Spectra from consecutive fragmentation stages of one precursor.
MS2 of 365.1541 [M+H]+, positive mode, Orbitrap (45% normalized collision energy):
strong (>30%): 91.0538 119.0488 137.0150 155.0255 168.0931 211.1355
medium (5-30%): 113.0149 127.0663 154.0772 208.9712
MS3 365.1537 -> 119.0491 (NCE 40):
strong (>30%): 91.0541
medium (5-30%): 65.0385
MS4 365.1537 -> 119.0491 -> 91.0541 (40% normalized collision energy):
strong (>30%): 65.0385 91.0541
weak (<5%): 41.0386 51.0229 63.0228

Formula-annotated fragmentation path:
C18H23ClFN4O+ -(C10H16ClFN4)-> C8H7O+ -(CO)-> C7H7+
1. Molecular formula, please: C18H22ClFN4O
2. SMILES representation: CCc1ncnc(N2CCN(C(CO)c3ccc(Cl)cc3)CC2)c1F
